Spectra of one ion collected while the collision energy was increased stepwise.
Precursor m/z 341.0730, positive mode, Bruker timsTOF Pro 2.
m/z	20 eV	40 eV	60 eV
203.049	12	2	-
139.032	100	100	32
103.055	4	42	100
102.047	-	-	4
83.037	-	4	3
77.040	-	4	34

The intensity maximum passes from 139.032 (C8H8Cl+) at low energy to 103.055 (C8H7+) at high energy.
adduct	[M+H]+
formula	C15H17ClN2O3S
smiles	CC(c1ccc(Cl)cc1)N(C1CC1)S(=O)(=O)Cc1ccno1
